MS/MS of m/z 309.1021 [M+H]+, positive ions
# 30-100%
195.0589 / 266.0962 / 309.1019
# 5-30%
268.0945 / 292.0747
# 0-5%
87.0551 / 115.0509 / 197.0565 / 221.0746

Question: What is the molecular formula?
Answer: C13H16N4O3S
Question: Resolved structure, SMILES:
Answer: COc1cc2nc(C)sc2cc1NC(=O)C(C)NC(N)=O
Question: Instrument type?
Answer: Bruker timsTOF Pro 2
Question: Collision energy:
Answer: 20 eV
Question: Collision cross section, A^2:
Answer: 172.5
